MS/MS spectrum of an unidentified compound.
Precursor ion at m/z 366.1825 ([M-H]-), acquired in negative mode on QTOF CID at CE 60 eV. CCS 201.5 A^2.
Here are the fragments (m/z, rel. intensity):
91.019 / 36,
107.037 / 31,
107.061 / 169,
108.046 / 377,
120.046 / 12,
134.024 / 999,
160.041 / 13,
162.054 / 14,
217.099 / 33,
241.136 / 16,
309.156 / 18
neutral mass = 367.1896
precursor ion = C21H24N3O3-
formula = C21H25N3O3
groups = amide; tertiary amine; benzene ring; piperidine
smiles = NC(=O)COc1cccc(NC(=O)C2CCN(Cc3ccccc3)CC2)c1
name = 1-benzyl-N-[3-(carbamoylmethoxy)phenyl]piperidine-4-carboxamide
